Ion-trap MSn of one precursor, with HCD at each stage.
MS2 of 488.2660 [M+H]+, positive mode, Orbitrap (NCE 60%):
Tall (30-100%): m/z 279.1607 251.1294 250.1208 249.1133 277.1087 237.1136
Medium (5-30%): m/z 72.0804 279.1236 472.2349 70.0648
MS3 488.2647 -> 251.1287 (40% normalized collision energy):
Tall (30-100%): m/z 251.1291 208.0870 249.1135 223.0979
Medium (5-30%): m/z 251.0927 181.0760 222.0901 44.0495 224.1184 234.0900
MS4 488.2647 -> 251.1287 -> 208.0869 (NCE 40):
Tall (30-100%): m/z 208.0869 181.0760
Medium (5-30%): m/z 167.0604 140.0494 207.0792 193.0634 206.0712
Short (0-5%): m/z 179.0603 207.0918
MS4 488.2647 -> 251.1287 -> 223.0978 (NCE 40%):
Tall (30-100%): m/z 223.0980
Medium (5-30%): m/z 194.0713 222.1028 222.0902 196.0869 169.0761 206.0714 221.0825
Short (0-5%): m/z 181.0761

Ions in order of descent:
C28H34N5O3+ -(C13H19NO3)-> C15H15N4+ -(C2H5N)-> C13H10N3+
C28H34N5O3+ -(C13H19NO3)-> C15H15N4+ -(C2H4)-> C13H11N4+
Question: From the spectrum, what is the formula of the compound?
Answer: C28H33N5O3
Question: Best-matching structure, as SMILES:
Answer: C(C)N(CC)c1ncnc2c(-c3ccccc3)cn(CC(=O)NCCc3ccc(OC)c(OC)c3)c12
